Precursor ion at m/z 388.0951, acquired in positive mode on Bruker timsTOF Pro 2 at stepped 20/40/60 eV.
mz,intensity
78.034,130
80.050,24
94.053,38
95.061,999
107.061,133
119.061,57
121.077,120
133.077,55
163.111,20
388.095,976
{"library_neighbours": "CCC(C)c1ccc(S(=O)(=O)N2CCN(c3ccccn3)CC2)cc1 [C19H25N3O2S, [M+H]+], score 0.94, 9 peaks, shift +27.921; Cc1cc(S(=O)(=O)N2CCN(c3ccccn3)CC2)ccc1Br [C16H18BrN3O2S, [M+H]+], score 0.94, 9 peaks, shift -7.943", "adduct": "[M+H]+", "candidate_formulas": "C13H18ClN7O3S (-0.5 ppm), C16H16F3N3O3S (+3.6 ppm), C20H19Cl2N3O (-7.0 ppm); 162 CHNOPSFCl formulas within 10 ppm", "formula": "C16H16F3N3O3S", "smiles": "O=S(=O)(c1ccccc1OC(F)(F)F)N1CCN(c2ccccn2)CC1"}
